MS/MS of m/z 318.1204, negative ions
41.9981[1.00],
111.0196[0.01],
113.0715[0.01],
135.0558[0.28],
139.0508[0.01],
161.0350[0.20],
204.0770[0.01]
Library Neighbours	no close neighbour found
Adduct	[M-H]-
Formula	C14H17N5O4
Fragments	161.0350 C8H5N2O2-, 135.0558 C7H7N2O-, 41.9981 CNO-
Diagnostic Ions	41.9981 = cyanate
Smiles	NC(=O)NC(=O)c1cccc(NC(=O)CN2CCCNC2=O)c1
Instrument	Orbitrap ID-X
Collision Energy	NCE 60%
